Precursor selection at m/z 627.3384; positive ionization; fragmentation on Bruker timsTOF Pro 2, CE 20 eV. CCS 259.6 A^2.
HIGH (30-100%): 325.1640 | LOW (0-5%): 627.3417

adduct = [2M+Na]+
neutral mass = 302.1743
formula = C16H22N4O2
